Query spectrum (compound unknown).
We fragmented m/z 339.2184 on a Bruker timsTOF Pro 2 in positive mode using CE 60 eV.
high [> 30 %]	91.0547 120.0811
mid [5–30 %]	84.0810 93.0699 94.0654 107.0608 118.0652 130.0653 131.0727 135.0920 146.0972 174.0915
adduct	[M+H]+
neutral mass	338.2107
precursor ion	C20H27N4O+
fragments	120.0811 C8H10N+; 118.0652 C8H8N+; 107.0608 C6H7N2+; 94.0654 C6H8N+; 91.0547 C7H7+
diagnostic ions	84.0810 = tetrahydropyridinium (piperidine type)
formula	C20H26N4O
rdbe	10
groups	lactam; tertiary amine; benzene ring; piperidine; pyrazole
name	3-[4-(3-methyl-1H-pyrazol-4-yl)piperidin-1-yl]-1-(4-methylphenyl)pyrrolidin-2-one
smiles	Cc1ccc(N2CCC(N3CCC(c4c[nH]nc4C)CC3)C2=O)cc1
